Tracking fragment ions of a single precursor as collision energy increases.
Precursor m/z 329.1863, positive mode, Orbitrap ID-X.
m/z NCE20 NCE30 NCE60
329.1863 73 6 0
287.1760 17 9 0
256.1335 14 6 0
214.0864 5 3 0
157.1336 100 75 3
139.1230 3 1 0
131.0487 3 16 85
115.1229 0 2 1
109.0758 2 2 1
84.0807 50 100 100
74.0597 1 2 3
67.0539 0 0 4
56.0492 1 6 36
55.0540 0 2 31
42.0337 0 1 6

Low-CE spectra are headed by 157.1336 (C8H17N2O+); high-CE spectra are headed by 84.0807 (C5H10N+).
adduct: [M+H]+
fragments: 287.1760 C17H23N2O2+, 256.1335 C16H18NO2+, 157.1336 C8H17N2O+, 131.0487 C9H7O+, 84.0807 C5H10N+, 56.0492 C3H6N+, 55.0540 C4H7+
formula: C19H24N2O3
smiles: CC(=O)N(C)C1CCN(C(=O)CCc2cc3ccccc3o2)CC1
